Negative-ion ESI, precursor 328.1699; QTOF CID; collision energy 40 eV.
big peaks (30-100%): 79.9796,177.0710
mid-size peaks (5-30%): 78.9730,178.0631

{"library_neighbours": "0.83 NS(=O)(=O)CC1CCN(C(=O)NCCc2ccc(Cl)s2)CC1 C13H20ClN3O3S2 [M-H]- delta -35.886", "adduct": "[M-H]-", "neutral_mass": "329.1773", "formula": "C15H27N3O3S", "rdbe": "4", "smiles": "NS(=O)(=O)CC1CCN(C(=O)NCC2(C3CC3)CCC2)CC1"}
